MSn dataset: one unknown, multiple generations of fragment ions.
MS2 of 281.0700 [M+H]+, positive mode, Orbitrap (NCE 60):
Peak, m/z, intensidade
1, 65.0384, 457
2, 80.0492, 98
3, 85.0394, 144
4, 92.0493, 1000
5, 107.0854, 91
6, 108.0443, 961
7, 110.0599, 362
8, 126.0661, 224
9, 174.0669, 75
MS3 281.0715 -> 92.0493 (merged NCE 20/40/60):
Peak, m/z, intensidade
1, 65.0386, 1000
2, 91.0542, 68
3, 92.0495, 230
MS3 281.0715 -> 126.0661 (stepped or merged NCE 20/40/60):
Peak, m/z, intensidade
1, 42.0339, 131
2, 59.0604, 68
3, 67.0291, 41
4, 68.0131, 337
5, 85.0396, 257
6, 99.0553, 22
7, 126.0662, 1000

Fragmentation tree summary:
C11H13N4O3S+ -(C5H7N3O3S)-> C6H6N+
C11H13N4O3S+ -(C6H5NO2S)-> C5H8N3O+
Anyone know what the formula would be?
C11H12N4O3S
Name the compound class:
Benzene and substituted derivatives / Benzenesulfonamides
Inferred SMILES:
COc1cc(NS(=O)(=O)c2ccc(N)cc2)ncn1
Compound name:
sulfamonomethoxine
